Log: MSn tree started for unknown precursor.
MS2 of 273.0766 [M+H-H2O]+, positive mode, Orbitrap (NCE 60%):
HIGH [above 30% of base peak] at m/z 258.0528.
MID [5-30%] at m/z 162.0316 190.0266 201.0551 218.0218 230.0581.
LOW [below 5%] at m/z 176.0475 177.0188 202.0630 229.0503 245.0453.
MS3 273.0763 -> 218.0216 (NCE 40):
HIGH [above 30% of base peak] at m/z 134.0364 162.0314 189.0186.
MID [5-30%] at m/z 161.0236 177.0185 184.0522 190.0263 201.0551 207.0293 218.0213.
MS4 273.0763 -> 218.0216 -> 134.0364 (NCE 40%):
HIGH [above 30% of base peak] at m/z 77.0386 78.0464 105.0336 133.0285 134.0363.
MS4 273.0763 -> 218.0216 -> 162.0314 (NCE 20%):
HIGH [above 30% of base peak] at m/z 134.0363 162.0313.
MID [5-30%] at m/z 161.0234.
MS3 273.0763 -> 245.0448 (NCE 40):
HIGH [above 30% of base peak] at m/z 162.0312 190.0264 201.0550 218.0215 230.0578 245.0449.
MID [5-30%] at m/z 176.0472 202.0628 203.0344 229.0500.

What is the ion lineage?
C15H13O5+ -(C4H7)-> C11H6O5+ -(C2O2)-> C9H6O3+
C15H13O5+ -(C2H4)-> C13H9O5+
formula	C15H14O6
class	Naphthopyranones
np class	Polyketides; Naphthalenes; Naphthalenes and derivatives
smiles	COc1cc(O)cc2cc3c(c(O)c12)C(=O)CC(C)(O)O3
name	O8-Demethylfonsecin B
reported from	Aspergillus carbonarius, Aspergillus tubingensis, Aspergillus niger, Aspergillus fonsecaeus
